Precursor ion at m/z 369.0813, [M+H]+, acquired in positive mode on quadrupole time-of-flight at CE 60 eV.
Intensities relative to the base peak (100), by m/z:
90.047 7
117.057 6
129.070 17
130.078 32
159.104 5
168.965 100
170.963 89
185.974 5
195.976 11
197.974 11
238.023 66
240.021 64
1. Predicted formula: C16H21BrN2O3
2. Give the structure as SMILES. CC(C(=O)O)N(C)C(=O)C(c1cccc(Br)c1)N1CCCC1
